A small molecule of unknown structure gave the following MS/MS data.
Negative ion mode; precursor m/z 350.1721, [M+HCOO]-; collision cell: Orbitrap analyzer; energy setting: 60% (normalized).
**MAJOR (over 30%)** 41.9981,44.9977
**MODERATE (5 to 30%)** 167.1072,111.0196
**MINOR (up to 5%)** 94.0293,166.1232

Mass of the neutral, [M+HCOO]- basis: 350.1721 - 44.9982 = 305.1739 Da
8 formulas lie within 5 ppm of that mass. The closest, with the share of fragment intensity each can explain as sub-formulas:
C16H23N3O3 -0.1 ppm, 100%
C14H25F2N3S +0.6 ppm, 100%
C9H23N9OS -2.4 ppm, 100%
C11H24ClN7O +2.7 ppm, 100%
C10H24N7O2P +3.2 ppm, 100%
Parsimony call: C16H23N3O3 (-0.1 ppm, RDBE 7) beats C14H25F2N3S, which covers the fragments equally but needs more heteroatom kinds.
Observed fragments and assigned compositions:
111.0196 C4H3N2O2-, loss of C13H21NO3
94.0293 C5H4NO-, loss of C12H20N2O4
41.9981 CNO-, loss of C16H24N2O4; cyanate
Fragment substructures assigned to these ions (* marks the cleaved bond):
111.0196 *n1ccc(=O)[nH]c1=O
94.0293 *CNC(=O)C1CC1*
It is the C16H23N3O3 compound drawn as c1(=O)ccn(CCNC(=O)C2CC2C2CCCCC2)c(=O)[nH]1.
